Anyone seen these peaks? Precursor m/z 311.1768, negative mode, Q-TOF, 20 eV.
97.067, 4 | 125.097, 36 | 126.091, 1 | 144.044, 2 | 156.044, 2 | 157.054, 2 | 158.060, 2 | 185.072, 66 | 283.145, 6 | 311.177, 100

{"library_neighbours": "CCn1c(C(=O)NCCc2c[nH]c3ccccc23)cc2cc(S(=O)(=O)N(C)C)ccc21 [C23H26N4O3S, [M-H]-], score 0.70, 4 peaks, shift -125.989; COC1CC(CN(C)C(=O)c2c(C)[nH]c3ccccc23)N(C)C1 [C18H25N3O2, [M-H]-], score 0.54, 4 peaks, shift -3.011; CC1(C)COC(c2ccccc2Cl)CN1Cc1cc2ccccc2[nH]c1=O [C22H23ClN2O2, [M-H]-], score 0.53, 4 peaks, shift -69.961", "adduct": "[M-H]-", "candidate_formulas": "C10H26FN6O2P (+0.6 ppm), C19H24N2O2 (+1.0 ppm), C13H29ClN2O4 (+8.0 ppm); 26 CHNOPSFCl formulas within 10 ppm", "formula": "C19H24N2O2", "precursor_ion": "C19H23N2O2-", "fragments": "283.145 C17H19N2O2-, 185.072 C11H9N2O-, 125.097 C8H13O-, 97.067 C6H9O-", "neutral_losses": "C2H4 (ethylene) to 283.145", "rdbe": "9", "groups": "alcohol, secondary amine, benzene ring, pyridine", "smiles": "O=c1[nH]cc(CNCC2(C3(O)CCC3)CCC2)c2ccccc12"}
